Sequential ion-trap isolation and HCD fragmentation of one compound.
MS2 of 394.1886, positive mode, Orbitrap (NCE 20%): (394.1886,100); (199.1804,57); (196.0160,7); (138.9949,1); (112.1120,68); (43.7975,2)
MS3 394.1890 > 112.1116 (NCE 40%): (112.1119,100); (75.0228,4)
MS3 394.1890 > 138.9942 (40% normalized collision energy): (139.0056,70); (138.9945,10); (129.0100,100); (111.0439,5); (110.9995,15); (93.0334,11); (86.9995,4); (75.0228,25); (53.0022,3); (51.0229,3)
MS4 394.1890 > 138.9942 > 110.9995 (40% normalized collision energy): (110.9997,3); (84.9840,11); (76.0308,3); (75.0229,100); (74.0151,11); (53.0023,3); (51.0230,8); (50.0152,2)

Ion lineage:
C20H29ClN3O3+ -(C13H15ClN2O3)-> C7H14N+
C20H29ClN3O3+ -(C13H25N3O2)-> C7H4ClO+ -(CO)-> C6H4Cl+
- Ion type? [M+H]+
- Formula: C20H28ClN3O3
- Translate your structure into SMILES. O=C(NCC(=O)N1CCC(CCN2CCOCC2)CC1)c1cccc(Cl)c1
